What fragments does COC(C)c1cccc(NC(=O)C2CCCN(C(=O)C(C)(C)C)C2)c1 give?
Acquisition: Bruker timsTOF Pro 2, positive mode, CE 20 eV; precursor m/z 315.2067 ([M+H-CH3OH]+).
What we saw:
{"data": [[112.076, 39], [149.097, 75], [168.139, 178], [186.128, 42], [196.134, 1000], [213.139, 409], [231.150, 121], [297.196, 29], [315.207, 372]]}
CCS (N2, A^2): 180.5
